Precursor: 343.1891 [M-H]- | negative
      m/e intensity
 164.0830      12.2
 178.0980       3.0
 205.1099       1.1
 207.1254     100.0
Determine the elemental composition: C17H24N6O2. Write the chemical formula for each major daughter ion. 207.1254 C10H15N4O-, 164.0830 C8H10N3O-. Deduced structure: CCn1cc(CC(=O)N2CCC(c3cc(O)nc(N(C)C)n3)C2)cn1. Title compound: 1-{3-[2-(dimethylamino)-6-hydroxypyrimidin-4-yl]pyrrolidin-1-yl}-2-(1-ethyl-1H-pyrazol-4-yl)ethan-1-one. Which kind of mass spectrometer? Bruker timsTOF Pro 2. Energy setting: 40 eV. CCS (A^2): 193.2.
